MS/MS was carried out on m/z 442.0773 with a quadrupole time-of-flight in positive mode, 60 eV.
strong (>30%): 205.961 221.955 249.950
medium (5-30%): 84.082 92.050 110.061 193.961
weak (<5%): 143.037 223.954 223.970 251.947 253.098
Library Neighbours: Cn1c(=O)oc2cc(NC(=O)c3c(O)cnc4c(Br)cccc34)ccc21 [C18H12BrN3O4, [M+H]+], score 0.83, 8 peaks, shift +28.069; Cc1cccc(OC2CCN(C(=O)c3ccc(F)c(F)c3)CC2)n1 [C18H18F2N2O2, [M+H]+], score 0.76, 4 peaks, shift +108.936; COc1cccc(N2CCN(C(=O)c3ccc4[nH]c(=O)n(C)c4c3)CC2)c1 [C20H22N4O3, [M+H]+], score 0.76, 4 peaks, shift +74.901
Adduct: [M+H]+
Formula: C21H20BrN3O3
Diagnostic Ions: 84.082 = tetrahydropyridinium (piperidine type)
Smiles: Cc1ccc(OC2CCN(C(=O)c3c(O)cnc4c(Br)cccc34)CC2)nc1
